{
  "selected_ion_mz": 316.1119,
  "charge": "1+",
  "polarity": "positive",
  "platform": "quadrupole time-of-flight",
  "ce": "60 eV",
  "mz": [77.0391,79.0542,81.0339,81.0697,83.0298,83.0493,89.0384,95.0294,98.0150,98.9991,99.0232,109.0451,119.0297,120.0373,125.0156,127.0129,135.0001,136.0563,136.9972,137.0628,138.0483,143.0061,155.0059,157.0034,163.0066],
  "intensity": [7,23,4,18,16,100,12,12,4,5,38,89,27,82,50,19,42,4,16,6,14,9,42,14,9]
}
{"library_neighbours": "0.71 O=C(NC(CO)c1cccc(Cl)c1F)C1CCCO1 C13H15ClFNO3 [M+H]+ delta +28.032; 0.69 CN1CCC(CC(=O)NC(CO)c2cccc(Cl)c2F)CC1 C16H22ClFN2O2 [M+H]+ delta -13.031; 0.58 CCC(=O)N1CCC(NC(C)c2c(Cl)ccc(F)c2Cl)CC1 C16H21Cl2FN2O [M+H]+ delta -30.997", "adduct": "[M+H]+", "neutral_mass": "315.1037", "formula": "C15H19ClFNO3", "diagnostic_ions": "125.0156 = chlorobenzyl, 109.0451 = fluorobenzyl", "smiles": "O=C(CCC1CCOC1)NC(CO)c1ccc(Cl)c(F)c1"}
